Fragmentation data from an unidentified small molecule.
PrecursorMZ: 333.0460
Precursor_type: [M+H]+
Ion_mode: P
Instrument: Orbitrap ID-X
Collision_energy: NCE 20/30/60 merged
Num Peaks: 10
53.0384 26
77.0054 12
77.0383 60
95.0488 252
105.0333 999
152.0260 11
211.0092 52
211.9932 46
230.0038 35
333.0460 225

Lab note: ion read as [M+H]+, so M = 333.0460 - 1.0073 = 332.0387 Da.
54 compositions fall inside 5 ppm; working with C16H13ClN2O2S (+0.3 ppm; RDBE 11).
Fragments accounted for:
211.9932 C9H7ClNOS+, loss of C7H7NO
211.0092 C9H8ClN2S+, loss of C7H6O2
105.0333 C7H5O+, loss of C9H9ClN2OS; benzoyl
77.0383 C6H5+, loss of C10H9ClN2O2S; phenyl
Pieces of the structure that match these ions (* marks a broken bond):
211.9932 *CC(O)N(C(*)=S)c1ccc(Cl)cc1
211.0092 *C1CN(*)C(=S)N1c1ccc(Cl)cc1
105.0333 *C(=O)c1ccccc1
77.0383 *c1ccccc1
Compound: O=C(c1ccccc1)N1CC(O)N(c2ccc(Cl)cc2)C1=S; Formula: C16H13ClN2O2S
